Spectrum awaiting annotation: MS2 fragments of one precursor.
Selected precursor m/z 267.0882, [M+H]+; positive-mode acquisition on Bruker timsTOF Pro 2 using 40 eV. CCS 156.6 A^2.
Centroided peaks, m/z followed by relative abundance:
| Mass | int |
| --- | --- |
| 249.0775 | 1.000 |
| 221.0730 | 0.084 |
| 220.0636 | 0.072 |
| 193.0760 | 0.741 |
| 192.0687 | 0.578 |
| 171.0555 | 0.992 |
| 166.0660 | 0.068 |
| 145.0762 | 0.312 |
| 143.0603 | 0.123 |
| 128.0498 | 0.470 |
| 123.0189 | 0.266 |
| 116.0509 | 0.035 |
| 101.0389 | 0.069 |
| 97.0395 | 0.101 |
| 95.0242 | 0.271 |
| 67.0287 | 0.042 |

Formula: C14H10N4O2
Groups: amide, benzene ring, pyridine
Smiles: O=C(Nc1cccc2cccnc12)c1ccc(=O)[nH]n1
